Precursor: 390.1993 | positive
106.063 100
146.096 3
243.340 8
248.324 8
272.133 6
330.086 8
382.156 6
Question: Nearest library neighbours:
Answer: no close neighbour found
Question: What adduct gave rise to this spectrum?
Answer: [M+NH4]+
Question: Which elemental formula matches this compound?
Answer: C21H22F2N2O2
Question: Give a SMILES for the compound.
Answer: CC(=O)Nc1ccc(CNC(=O)C2(c3cc(F)cc(F)c3)CCCC2)cc1
Question: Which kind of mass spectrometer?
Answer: Bruker timsTOF Pro 2
Question: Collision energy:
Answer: 40 eV
Question: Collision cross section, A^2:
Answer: 267.1
